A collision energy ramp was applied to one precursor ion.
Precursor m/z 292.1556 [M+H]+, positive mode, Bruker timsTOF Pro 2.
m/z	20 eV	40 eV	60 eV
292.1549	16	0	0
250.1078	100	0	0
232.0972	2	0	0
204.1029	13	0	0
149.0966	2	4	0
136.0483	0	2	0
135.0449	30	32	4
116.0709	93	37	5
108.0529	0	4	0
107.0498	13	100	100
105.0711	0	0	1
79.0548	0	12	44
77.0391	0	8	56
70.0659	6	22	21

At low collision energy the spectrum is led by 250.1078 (C13H16NO4+); at high energy, 107.0498 (C7H7O+) takes over.
MS2 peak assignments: 250.1078 C13H16NO4+; 204.1029 C12H14NO2+; 135.0449 C8H7O2+; 116.0709 C5H10NO2+; 107.0498 C7H7O+; 79.0548 C6H7+; 77.0391 C6H5+; 70.0659 C4H8N+. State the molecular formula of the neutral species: C16H21NO4. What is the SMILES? C(C(=O)N1CCCC1C(=O)O)c1ccccc1OC(C)C.
